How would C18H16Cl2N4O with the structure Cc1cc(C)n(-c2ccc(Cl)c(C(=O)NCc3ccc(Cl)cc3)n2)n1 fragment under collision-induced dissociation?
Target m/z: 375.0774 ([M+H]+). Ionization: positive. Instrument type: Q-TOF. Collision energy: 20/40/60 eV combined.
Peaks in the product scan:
Peak m/z | RelativeIntensity | assignment
89.039 | 7 | C7H5+
99.000 | 3 | 
125.016 | 100 | C7H6Cl+
171.079 | 9 | 
375.078 | 15 | C18H17Cl2N4O+
Ion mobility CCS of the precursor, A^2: 191.4
